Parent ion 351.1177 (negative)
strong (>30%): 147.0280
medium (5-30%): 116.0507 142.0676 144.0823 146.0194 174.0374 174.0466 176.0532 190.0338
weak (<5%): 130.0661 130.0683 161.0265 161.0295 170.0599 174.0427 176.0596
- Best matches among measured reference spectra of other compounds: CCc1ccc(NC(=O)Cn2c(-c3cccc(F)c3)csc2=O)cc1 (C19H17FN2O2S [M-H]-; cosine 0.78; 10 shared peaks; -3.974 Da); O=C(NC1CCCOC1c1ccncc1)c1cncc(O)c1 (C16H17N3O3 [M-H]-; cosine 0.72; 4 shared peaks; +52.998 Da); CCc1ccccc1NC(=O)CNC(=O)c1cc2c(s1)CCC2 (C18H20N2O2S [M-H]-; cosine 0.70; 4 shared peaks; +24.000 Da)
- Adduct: [M-H]-
- Neutral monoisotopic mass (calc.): 352.1245
- Which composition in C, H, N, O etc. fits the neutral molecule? C20H20N2O2S
- What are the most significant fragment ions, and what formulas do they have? 190.0338 C10H8NOS-, 176.0532 C10H10NS-, 144.0823 C10H10N-
- Give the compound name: N-(2,4-dimethylphenyl)-2-[4-(4-methylphenyl)-2-oxo-2,3-dihydro-1,3-thiazol-3-yl]acetamide
- 2D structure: Cc1ccc(-c2csc(=O)n2CC(=O)Nc2ccc(C)cc2C)cc1
- Which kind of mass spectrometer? Bruker timsTOF Pro 2
- Collision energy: 60 eV
- CCS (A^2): 191.0
